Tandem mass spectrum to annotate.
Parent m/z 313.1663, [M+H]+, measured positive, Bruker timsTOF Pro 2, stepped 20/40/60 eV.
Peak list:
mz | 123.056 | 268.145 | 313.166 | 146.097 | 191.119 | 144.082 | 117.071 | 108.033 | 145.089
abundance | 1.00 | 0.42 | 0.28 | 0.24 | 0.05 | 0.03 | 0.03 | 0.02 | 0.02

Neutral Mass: 312.1586
Precursor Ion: C17H21N4O2+
Fragments: 268.145 C16H18N3O+, 191.119 C11H15N2O+, 146.097 C10H12N+, 144.082 C10H10N+, 123.056 C6H7N2O+
Neutral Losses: CH3NO (formamide (or NH3 + CO)) to 268.145
Formula: C17H20N4O2
Rdbe: 10
Groups: amide; benzene ring; pyrrolidine; pyrazole
Smiles: CCc1cc(C(=O)N2CCC(C(N)=O)(c3ccccc3)C2)[nH]n1
